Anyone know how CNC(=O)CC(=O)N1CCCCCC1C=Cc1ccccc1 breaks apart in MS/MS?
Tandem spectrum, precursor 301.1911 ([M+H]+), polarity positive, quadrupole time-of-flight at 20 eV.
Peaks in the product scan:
# Big peaks (30-100%)
117.070, 129.070, 143.086, 185.133, 202.160, 283.182, 301.192
# Mid-size peaks (5-30%)
81.071, 91.055, 100.040, 131.086, 157.101, 197.129, 210.128, 228.139, 252.139, 270.150
# Small peaks (0-5%)
105.071, 183.116, 200.144
CCS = 178.9
